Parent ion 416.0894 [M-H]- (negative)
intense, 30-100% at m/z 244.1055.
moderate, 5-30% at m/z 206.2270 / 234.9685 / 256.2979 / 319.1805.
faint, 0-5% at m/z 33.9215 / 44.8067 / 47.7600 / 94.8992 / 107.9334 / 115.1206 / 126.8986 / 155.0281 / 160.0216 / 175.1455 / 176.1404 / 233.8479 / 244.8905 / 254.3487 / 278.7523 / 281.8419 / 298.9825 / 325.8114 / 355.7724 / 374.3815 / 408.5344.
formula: C17H18F3N3O4S
smiles: Cc1cc(=O)c(C(=O)NCCCS(C)(=O)=O)nn1-c1cccc(C(F)(F)F)c1
instrument: Bruker timsTOF Pro 2
collision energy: 40 eV
ccs: 202.7
